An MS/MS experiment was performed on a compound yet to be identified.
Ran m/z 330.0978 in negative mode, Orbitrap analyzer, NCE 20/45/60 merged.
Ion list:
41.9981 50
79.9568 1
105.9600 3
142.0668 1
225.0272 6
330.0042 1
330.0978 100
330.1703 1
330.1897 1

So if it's [M-H]-, the molecule itself is 330.0978 + 1.0073 = 331.1051 Da.
Taking C15H19F2NO3S from the 29 candidates at 5 ppm (-0.9 ppm error, RDBE 6).
MS2 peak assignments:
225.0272 C7H9F2NO3S-, loss of C8H9
41.9981 CNO-, loss of C14H18F2O2S; cyanate
The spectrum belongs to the C15H19F2NO3S compound CC(c1ccccc1)S(=O)(=O)NC(=O)C1CCC(F)(F)CC1.
